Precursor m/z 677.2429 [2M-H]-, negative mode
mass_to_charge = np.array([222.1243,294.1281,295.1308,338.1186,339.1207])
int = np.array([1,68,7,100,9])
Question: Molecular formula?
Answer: C15H21N3O4S
Question: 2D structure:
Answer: Cc1nc(CNC(=O)C2CC(=O)N(CC(C)C)C2)sc1C(=O)O
Question: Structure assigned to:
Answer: 4-methyl-2-({[1-(2-methylpropyl)-5-oxopyrrolidin-3-yl]formamido}methyl)-1,3-thiazole-5-carboxylic acid
Question: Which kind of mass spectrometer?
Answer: Bruker timsTOF Pro 2
Question: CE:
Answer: 20 eV
Question: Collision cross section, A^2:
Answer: 257.3
